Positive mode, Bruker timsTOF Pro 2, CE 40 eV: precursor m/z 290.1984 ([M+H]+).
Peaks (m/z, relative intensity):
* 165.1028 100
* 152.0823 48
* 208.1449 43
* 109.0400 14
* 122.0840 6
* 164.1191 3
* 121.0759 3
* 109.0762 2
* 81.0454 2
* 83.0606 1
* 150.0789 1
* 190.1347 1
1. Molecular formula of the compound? C15H23N5O
2. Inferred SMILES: Cc1cnn(CCNC(=O)c2cc(C(C)(C)C)nn2C)c1
3. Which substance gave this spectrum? 3-tert-butyl-1-methyl-N-[2-(4-methyl-1H-pyrazol-1-yl)ethyl]-1H-pyrazole-5-carboxamide
